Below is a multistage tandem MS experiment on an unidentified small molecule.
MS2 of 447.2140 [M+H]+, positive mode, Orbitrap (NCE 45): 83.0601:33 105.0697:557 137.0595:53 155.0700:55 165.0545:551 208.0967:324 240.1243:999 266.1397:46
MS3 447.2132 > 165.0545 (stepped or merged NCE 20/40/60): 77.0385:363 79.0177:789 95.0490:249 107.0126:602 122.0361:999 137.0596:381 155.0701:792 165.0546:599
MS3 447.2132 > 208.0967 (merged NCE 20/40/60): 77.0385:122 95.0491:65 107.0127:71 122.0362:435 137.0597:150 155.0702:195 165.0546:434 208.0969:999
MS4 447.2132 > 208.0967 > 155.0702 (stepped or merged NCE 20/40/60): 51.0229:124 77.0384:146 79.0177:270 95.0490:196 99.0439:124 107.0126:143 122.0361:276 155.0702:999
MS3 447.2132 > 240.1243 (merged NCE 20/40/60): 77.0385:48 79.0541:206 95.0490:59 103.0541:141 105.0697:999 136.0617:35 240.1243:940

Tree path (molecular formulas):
C24H27N6O3+ -(C15H18N6)-> C9H9O3+
C24H27N6O3+ -(C13H13N5)-> C11H14NO3+ -(C3H3N)-> C8H11O3+
C24H27N6O3+ -(C11H13NO3)-> C13H14N5+
1. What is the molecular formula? C24H26N6O3
2. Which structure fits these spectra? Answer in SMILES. COc1cc(OC)cc(C(=O)NCCn2ncc3c(NCCc4ccccc4)ncnc32)c1
